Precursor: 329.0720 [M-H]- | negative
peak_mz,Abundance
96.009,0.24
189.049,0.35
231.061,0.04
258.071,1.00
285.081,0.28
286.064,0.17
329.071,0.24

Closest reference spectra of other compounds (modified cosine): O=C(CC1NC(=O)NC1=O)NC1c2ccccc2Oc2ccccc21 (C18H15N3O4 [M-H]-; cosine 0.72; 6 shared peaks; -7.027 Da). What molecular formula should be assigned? C15H14N4O3S. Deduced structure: Cc1csc(-c2cccc(NC(=O)CC3NC(=O)NC3=O)c2)n1. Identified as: 2-(2,5-dioxoimidazolidin-4-yl)-N-[3-(4-methyl-1,3-thiazol-2-yl)phenyl]acetamide. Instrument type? Bruker timsTOF Pro 2. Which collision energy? 20 eV. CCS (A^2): 259.5.
